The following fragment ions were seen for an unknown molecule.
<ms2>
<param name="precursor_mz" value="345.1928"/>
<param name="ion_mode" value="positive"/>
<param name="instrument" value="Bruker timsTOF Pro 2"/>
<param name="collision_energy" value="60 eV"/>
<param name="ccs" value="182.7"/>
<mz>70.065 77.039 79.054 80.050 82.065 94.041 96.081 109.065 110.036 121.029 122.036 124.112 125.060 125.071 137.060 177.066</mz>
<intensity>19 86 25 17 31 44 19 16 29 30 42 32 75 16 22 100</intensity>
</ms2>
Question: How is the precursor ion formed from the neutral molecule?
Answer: [M+H]+
Question: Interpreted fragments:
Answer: 177.066 C9H9N2O2+; 125.060 C7H9O2+; 122.036 C5H4N3O+; 94.041 C4H4N3+; 77.039 C6H5+
Question: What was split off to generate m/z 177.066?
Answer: C9H16N2O
Question: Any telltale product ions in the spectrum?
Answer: 77.039 = phenyl
Question: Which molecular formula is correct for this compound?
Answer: C18H24N4O3
Question: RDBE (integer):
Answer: 9
Question: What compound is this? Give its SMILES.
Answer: C1CN(C2CC2)CCC1Nc1nc(-c2ccc(OC)c(OC)c2)no1
